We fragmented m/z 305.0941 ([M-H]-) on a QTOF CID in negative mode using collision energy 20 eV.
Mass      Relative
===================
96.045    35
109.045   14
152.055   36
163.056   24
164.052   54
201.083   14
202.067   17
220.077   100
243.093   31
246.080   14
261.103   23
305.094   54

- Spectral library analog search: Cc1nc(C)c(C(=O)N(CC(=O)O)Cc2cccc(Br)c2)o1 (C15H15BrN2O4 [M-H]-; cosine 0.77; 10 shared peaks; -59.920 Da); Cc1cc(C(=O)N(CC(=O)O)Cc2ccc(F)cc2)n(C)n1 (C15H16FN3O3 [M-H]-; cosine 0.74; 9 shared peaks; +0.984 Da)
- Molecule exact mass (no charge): 306.1016
- Formula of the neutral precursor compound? C15H15FN2O4
- Formula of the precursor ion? C15H14FN2O4-
- Propose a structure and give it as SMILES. Cc1nc(C)c(C(=O)N(CC(=O)O)Cc2ccc(F)cc2)o1
